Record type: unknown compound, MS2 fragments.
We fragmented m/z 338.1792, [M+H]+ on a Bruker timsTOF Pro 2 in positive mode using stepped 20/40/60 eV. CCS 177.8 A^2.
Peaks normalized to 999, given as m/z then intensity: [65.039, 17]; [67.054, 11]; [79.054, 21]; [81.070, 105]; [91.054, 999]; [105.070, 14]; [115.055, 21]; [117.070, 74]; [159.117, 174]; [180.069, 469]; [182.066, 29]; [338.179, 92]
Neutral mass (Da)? 337.1712
Deduce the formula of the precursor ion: C18H28NO3S+
Which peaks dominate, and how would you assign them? 180.069 C6H14NO3S+, 159.117 C12H15+, 117.070 C9H9+, 91.054 C7H7+, 81.070 C6H9+
Annotation, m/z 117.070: C9H9+
Neutral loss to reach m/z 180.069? C12H14
What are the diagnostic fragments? 91.054 = benzyl/tropylium
State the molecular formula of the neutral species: C18H27NO3S
Unsaturation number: 6
Substructure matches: amide; benzene ring
Q: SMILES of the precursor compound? CC(C)CS(=O)(=O)CC(=O)NC1CCCC1Cc1ccccc1
